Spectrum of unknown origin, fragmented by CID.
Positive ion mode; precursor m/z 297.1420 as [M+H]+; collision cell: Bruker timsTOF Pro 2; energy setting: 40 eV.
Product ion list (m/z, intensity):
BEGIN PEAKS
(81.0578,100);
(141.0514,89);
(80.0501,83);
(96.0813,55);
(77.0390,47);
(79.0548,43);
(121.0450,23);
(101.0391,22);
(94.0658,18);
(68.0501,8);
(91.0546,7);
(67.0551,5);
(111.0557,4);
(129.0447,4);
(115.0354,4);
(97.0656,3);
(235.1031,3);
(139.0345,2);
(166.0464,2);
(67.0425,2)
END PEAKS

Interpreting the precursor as [M+H]+ gives M = 297.1420 - 1.0073, i.e. 296.1347 Da.
Taking C15H18F2N2O2 from the 28 candidates at 10 ppm (+3.7 ppm error, RDBE 7).
Peak-by-peak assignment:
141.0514 C8H7F2+, loss of C7H12N2O2
121.0450 C8H6F+, loss of C7H13FN2O2
96.0813 C6H10N+, loss of C9H9F2NO2
81.0578 C5H7N+, loss of C10H12F2NO2
77.0390 C6H5+, loss of C9H14F2N2O2; phenyl
The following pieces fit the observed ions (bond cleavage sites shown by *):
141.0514 *CCc1cccc(F)c1F
96.0813 *N1CC(*)(C2CC2)C1
Formula C15H18F2N2O2 - structure O=C(NCCc1cccc(F)c1F)N1CC(O)(C2CC2)C1.
